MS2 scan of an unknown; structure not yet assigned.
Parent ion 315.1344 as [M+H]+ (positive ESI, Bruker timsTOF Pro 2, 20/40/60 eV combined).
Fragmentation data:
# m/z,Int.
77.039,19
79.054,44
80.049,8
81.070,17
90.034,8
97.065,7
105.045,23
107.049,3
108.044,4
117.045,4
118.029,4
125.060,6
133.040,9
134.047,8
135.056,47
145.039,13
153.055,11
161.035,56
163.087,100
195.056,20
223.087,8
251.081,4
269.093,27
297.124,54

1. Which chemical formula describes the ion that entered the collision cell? C17H19N2O4+
2. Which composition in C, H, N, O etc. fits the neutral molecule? C17H18N2O4
3. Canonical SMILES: CCOc1ccc(C#N)cc1NC(=O)C1CC=CCC1C(=O)O
